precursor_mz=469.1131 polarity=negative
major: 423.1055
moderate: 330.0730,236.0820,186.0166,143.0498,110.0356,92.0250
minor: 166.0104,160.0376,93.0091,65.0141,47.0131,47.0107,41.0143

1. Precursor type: [M+HCOO]-
2. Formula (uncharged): C22H15F3N4O2
3. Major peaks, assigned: 423.1055 C22H14F3N4O2-; 236.0820 C14H10N3O-; 143.0498 C10H7O-; 110.0356 C4H4N3O-; 92.0250 C4H2N3-
4. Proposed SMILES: n1ccc(Oc2ccc3c(C(=O)Nc4cccc(C(F)(F)F)c4)cccc3c2)nc1N
5. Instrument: Orbitrap ID-X, MSn scans merged into one pseudo-MS2
6. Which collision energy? NCE 15/20/40/60 merged
